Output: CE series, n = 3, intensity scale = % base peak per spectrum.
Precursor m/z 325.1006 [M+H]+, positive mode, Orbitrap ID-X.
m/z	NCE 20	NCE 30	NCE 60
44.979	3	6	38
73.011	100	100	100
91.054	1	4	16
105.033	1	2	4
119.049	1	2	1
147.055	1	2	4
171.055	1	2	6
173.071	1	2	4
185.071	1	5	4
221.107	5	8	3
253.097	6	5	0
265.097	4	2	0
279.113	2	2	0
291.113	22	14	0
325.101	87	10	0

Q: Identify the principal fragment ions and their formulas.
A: 291.113 C18H15N2O2+, 91.054 C7H7+, 73.011 C3H5S+, 44.979 CHS+
Q: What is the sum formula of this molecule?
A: C18H16N2O2S
Q: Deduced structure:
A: O=C(Cn1c(=O)n(CC2CS2)c2ccccc21)c1ccccc1
